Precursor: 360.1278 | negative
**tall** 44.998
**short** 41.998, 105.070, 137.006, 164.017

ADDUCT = [M+HCOO]-
NEUTRAL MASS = 315.1293
FORMULA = C18H21NO2S
SMILES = CSc1ccc(C(O)CNC(=O)Cc2cccc(C)c2)cc1
INSTRUMENT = Orbitrap ID-X
COLLISION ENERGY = NCE 60
